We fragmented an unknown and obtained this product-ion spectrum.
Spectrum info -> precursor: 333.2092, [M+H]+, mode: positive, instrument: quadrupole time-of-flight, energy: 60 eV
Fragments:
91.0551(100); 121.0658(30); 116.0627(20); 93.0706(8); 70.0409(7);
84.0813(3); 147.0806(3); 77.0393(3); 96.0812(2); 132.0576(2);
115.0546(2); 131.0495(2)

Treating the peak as [M+H]+ leaves a neutral of 333.2092 - 1.0073 = 332.2019 Da.
Accurate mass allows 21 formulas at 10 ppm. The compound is C18H25FN4O (+2.1 ppm, 8 rings plus double bonds).
Taking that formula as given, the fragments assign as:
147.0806 C10H11O+, loss of C8H15FN4
121.0658 C8H9O+, loss of C10H17FN4
116.0627 C4H7FN3+, loss of C14H19NO
84.0813 C5H10N+, loss of C13H16FN3O; tetrahydropyridinium (piperidine type)
70.0409 C2H4N3+, loss of C16H22FNO
Substructures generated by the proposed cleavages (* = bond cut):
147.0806 *CCC(*)c1ccccc1OC
121.0658 *C(*)c1ccccc1OC
116.0627 *c1ncnn1CCF
70.0409 *c1ncnn1*
Everything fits FCCn1ncnc1CN1CC(C)CCC1c1ccccc1OC, a C18H25FN4O molecule.
